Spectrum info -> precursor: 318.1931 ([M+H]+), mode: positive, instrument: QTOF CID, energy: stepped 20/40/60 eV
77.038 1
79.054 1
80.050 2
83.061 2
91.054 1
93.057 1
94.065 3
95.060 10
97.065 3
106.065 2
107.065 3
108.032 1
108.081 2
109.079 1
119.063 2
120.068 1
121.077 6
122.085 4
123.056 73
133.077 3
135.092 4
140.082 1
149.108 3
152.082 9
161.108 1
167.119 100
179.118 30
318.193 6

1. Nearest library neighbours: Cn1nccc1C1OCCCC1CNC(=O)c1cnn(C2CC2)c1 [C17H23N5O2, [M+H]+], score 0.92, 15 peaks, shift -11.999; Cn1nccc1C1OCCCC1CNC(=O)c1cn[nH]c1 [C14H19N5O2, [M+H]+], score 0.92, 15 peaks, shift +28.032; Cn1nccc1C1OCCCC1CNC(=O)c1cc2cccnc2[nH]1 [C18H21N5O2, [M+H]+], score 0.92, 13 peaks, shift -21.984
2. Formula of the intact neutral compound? C16H23N5O2
3. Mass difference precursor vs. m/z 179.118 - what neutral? C6H9N3O
4. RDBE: 8
5. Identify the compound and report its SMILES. CCc1cc(C(=O)NCC2CCCOC2c2ccnn2C)[nH]n1
6. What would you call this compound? 3-ethyl-N-{[(2R,3S)-2-(1-methyl-1H-pyrazol-5-yl)oxan-3-yl]methyl}-1H-pyrazole-5-carboxamide
